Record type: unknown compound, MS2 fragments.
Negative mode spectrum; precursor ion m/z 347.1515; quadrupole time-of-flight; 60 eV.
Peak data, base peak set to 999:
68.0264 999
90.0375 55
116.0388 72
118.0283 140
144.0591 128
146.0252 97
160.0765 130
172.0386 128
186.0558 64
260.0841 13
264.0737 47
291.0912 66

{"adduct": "[M-H]-", "formula": "C20H20N4O2", "smiles": "COc1ccc(C(NC(=O)c2cccc(-n3cncn3)c2)C2CC2)cc1"}
